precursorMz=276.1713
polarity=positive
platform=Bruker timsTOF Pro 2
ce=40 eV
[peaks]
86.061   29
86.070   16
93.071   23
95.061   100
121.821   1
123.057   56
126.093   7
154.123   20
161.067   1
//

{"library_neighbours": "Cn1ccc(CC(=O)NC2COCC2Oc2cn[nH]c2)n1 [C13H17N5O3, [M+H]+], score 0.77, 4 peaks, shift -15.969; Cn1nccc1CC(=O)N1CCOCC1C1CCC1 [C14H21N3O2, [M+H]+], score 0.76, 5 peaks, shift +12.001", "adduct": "[M+H-CH3OH]+", "neutral_mass": "307.1896", "formula": "C16H25N3O3", "fragments": "154.123 C9H16NO+; 123.057 C6H7N2O+; 95.061 C5H7N2+; 93.071 C7H9+; 86.061 C4H8NO+", "smiles": "COC1CCCC1C1COCCN1C(=O)Cc1cnn(C)c1", "name": "1-[3-(2-methoxycyclopentyl)morpholin-4-yl]-2-(1-methyl-1H-pyrazol-4-yl)ethan-1-one"}
